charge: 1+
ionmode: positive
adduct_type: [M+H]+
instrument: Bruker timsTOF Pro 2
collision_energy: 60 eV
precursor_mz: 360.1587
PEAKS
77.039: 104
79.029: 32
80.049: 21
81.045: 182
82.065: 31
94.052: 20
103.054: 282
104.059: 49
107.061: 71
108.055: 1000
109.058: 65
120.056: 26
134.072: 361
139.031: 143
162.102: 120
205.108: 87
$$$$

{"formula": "C18H22ClN5O", "smiles": "CC(NC(=O)NC1CCN(c2cccnn2)CC1)c1cccc(Cl)c1", "name": "1-[(1R)-1-(3-chlorophenyl)ethyl]-3-[1-(pyridazin-3-yl)piperidin-4-yl]urea"}
